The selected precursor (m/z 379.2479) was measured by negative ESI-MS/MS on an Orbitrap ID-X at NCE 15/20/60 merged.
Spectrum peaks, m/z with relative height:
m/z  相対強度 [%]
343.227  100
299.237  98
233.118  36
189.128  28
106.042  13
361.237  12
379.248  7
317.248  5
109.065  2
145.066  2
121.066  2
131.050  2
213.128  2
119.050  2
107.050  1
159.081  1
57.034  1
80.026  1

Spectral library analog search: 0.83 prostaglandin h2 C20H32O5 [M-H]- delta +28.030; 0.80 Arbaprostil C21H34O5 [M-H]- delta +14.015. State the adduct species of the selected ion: [M-H]-. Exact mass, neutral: 380.2563. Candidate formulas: C16H37N4O4P (-0.2 ppm), C22H36O5 (-2.9 ppm), C18H32F4N4 (-3.0 ppm), C18H32N6O3 (+4.2 ppm); 13 CHNOPSFCl formulas within 5 ppm. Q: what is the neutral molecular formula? C22H36O5. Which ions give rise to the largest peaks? 343.227 C22H31O3-; 299.237 C21H31O-; 233.118 C14H17O3-; 189.128 C13H17O-; 106.042 C7H6O-. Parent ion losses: H4O2 (two waters) to 343.227. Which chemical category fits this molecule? Fatty Acyls / Fatty acids and conjugates. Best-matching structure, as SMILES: CCCCC(C)CC(O)C=CC1C(O)CC(=O)C1CCCCC=CC(=O)O. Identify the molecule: Limaprost.
